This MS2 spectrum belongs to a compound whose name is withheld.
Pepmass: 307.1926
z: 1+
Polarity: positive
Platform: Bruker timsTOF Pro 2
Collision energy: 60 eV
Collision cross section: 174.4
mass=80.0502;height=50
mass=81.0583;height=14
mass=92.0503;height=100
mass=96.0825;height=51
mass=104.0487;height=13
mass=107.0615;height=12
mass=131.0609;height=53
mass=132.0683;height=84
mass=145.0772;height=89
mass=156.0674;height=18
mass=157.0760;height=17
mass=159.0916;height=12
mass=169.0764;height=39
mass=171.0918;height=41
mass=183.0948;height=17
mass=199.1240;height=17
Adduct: [M+H]+
Neutral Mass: 306.1844
Precursor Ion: C19H23N4+
Formula: C19H22N4
Smiles: c1ccc2[nH]c(CC3CCN(Cc4ccncc4)CC3)nc2c1
